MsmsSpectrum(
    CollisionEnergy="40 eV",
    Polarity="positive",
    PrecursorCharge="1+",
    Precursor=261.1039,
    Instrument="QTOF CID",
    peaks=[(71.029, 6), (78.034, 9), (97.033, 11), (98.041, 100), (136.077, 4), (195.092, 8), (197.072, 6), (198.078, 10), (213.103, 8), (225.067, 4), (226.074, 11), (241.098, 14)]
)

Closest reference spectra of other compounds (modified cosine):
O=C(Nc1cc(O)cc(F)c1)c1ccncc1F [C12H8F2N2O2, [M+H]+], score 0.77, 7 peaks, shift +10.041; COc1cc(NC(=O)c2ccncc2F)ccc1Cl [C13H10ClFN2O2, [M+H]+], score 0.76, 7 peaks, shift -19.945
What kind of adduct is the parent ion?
[M+H]+
What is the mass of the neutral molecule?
260.0961
Which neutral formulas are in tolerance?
C14H13FN2O2 (+2.0 ppm), C12H18FO3P (-4.4 ppm), C9H13F5N2O (+7.0 ppm), C6H18ClFN6S (-7.7 ppm), C9H16N4O3S (+8.9 ppm); 23 CHNOPSFCl formulas within 10 ppm
Molecular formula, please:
C14H13FN2O2
Interpreted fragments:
241.098 C14H13N2O2+; 98.041 C5H5FN+; 97.033 C5H4FN+
Compound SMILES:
c1nccc(C(=O)Nc2ccc(C)c(O)c2C)c1F
What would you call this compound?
3-fluoro-N-(3-hydroxy-2,4-dimethylphenyl)pyridine-4-carboxamide
